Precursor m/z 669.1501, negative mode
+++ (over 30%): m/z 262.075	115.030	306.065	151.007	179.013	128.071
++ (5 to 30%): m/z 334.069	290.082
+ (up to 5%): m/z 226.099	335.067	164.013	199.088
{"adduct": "[2M-H]-", "formula": "C14H14ClN5O3", "name": "1-[2-chloro-4-(1H-1,2,3,4-tetrazol-1-yl)benzoyl]piperidine-3-carboxylic acid", "smiles": "O=C(O)C1CCCN(C(=O)c2ccc(-n3cnnn3)cc2Cl)C1", "instrument": "Bruker timsTOF Pro 2", "collision_energy": "60 eV", "ccs": "241.3"}
